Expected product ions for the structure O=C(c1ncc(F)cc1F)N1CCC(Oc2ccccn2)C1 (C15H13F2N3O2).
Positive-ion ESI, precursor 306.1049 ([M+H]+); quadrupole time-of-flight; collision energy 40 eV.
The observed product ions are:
# big peaks
142.010 114.015
# mid-size peaks
193.058 132.026 96.045 78.034
# small peaks
148.076
CCS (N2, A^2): 161.0
